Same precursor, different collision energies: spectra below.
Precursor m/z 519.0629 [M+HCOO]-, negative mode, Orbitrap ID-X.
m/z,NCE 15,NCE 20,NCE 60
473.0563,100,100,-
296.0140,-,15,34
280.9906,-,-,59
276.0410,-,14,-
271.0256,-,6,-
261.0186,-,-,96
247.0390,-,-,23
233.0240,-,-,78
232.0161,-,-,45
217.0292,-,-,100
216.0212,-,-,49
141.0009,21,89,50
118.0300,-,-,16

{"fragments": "473.0563 C22H18ClN2O6S-, 296.0140 C13H11ClNO3S-, 141.0009 C6H5O2S-, 118.0300 C7H4NO-", "formula": "C22H19ClN2O6S", "smiles": "COc1ccc(Cl)cc1N(CC(=O)Nc1ccc2c(c1)OCO2)S(=O)(=O)c1ccccc1"}
